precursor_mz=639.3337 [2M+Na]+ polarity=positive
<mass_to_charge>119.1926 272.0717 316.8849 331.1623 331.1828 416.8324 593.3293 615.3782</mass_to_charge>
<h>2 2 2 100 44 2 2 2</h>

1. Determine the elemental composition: C16H24N2O4
2. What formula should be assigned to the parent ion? C32H48N4NaO8+
3. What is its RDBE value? 6
4. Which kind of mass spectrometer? Bruker timsTOF Pro 2
5. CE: 20/40/60 eV combined
6. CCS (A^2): 240.8
